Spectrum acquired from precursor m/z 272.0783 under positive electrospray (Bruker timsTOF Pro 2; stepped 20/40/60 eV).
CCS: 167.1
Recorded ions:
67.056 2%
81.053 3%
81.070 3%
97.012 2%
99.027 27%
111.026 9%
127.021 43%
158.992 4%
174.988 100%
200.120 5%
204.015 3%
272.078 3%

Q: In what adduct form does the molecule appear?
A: [M+H-CH3OH]+
Q: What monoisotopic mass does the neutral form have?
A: 303.0963
Q: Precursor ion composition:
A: C12H18NO2S2+
Q: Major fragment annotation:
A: 174.988 C6H7O2S2+, 111.026 C6H7S+, 99.027 C5H7S+
Q: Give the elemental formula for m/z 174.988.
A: C6H7O2S2+
Q: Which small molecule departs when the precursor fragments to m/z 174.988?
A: C6H11N
Q: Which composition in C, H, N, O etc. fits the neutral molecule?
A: C13H21NO3S2
Q: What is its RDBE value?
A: 4
Q: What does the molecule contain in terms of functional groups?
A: methoxy; sulfonamide; thiophene
Q: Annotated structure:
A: COC1CCCCC1NS(=O)(=O)c1cc(C)c(C)s1
